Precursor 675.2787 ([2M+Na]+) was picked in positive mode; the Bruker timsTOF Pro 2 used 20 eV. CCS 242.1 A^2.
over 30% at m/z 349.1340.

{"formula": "C16H20F2N2O3"}
